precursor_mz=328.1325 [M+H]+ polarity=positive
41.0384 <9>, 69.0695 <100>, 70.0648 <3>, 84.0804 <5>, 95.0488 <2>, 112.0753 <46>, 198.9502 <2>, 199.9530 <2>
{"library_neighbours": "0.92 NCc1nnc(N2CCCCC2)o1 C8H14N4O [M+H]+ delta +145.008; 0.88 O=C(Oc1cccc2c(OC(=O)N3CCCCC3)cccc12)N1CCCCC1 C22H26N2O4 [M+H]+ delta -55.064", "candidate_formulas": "C14H21N3O4S (-0.2 ppm), C15H22FN3S2 (+4.0 ppm), C15H17N7S (-4.3 ppm); 23 CHNOPSFCl formulas within 5 ppm", "formula": "C14H21N3O4S", "fragments": "112.0753 C6H10NO+, 84.0804 C5H10N+, 69.0695 C5H9+, 41.0384 C3H5+", "smiles": "N1(C(=O)Oc2cccc(NS(=O)(=O)N(C)C)c2)CCCCC1", "instrument": "Orbitrap ID-X", "collision_energy": "NCE 60%"}
